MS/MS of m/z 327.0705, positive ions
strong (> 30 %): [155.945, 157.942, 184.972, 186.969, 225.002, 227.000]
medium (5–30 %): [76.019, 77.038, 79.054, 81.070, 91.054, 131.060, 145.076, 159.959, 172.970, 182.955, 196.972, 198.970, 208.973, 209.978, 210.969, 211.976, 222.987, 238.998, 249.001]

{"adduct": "[M+H]+", "formula": "C14H19BrN2O2", "fragments": "225.002 C9H10BrN2+; 184.972 C6H6BrN2+; 155.945 C5H3BrN+", "rdbe": "6", "smiles": "OC1CCOCC1C1CCCN1c1ccc(Br)cn1", "instrument": "Bruker timsTOF Pro 2", "collision_energy": "60 eV", "ccs": "163.2"}
